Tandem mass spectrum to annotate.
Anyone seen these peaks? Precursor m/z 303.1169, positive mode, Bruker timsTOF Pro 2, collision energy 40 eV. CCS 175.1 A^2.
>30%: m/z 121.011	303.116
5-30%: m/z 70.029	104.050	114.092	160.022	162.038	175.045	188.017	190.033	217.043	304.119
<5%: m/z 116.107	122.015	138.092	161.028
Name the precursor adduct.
[M+H]+
What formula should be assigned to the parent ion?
C16H19N2O2S+
How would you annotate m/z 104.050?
C7H6N+
Which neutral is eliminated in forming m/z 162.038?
C7H11NO2
Formula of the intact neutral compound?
C16H18N2O2S
What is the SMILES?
CCC1CN(C(=O)c2cnc(-c3ccccc3)s2)CCO1
